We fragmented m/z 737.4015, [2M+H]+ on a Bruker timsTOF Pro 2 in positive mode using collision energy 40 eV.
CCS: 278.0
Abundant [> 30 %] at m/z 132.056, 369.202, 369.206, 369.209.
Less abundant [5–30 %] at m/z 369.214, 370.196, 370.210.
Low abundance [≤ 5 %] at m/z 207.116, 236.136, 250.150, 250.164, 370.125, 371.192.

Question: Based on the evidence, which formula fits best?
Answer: C19H24N6O2
Question: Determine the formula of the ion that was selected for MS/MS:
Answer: C38H49N12O4+
Question: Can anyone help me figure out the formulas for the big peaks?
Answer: 132.056 C7H6N3+
Question: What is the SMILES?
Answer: CCn1nc(C(=O)N(C)Cc2nnc3ccccn23)c2c1C(C)OC(C)C2
